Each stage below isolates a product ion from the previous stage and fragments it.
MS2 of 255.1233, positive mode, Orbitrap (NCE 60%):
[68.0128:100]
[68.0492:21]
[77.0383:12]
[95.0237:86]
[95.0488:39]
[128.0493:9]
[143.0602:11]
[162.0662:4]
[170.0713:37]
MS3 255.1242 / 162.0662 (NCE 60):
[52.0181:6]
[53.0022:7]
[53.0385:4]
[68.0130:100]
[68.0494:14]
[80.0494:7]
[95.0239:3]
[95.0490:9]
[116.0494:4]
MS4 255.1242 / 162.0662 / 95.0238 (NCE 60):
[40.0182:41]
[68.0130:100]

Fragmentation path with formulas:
C14H15N4O+, minus C6H7N gives C8H8N3O+
Adduct	[M+H]+
Formula	C14H14N4O
Smiles	c1cccc(NC(=O)c2cnc(C3CC3)nc2N)c1
